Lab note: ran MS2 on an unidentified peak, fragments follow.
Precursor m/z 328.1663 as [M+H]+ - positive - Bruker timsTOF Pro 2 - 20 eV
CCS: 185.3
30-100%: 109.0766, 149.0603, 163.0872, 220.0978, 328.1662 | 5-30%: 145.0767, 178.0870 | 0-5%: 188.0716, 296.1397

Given [M+H]+, one obtains M = 328.1663 - 1.0073 = 327.1590 Da.
At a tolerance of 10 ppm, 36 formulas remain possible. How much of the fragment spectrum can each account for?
C11H21N9OS +0.1 ppm, 83%
C15H22FN3O4 -1.3 ppm, 98%
C18H21N3O3 +2.2 ppm, 100%
C13H22ClN7O +4.9 ppm, 100%
C15H25N3O3S -8.1 ppm, 98%
Result: C18H21N3O3 (+2.2 ppm, RDBE 10). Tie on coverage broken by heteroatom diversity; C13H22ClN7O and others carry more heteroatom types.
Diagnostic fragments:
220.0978 C12H14NO3+, loss of C6H8N2
178.0870 C10H12NO2+, loss of C8H10N2O
163.0872 C9H11N2O+, loss of C9H11NO2
149.0603 C9H9O2+, loss of C9H13N3O
109.0766 C6H9N2+, loss of C12H13NO3
Substructure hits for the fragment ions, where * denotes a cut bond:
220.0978 *C(=O)CCNC(=O)c1cccc(COC)c1
178.0870 *CNC(=O)c1cccc(COC)c1
163.0872 *CCC(=O)Nc1ccc(C)cn1
149.0603 *C(=O)c1cccc(COC)c1
The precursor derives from 3-{[3-(methoxymethyl)phenyl]formamido}-N-(5-methylpyridin-2-yl)propanamide (C18H21N3O3), SMILES c1(C(=O)NCCC(=O)Nc2ccc(C)cn2)cccc(COC)c1.
